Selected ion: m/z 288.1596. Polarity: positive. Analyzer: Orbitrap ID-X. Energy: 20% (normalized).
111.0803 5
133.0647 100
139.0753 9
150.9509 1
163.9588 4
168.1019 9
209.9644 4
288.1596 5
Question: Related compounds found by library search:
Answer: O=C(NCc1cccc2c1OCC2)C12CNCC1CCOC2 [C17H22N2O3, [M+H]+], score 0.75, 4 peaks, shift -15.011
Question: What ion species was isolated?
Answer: [M+H]+
Question: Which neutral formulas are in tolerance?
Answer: C8H23FN5O3P (+0.2 ppm), C17H21NO3 (+0.6 ppm), C15H23F2NS (+1.4 ppm), C12H24F3NOS (-2.6 ppm), C11H22N5O2P (+4.2 ppm); 10 CHNOPSFCl formulas within 5 ppm
Question: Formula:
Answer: C17H21NO3
Question: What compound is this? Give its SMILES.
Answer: O=C(NCc1cccc2c1OCC2)C12CCCC1OCC2
